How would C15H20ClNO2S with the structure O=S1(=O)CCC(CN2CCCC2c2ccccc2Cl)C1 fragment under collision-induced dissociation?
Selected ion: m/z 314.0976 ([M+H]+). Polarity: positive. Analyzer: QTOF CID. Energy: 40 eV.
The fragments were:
130.078	999
165.047	598
129.070	555
133.032	262
125.016	250
162.059	101
128.062	86
115.055	62
314.099	51
139.031	32
127.055	31
150.023	22
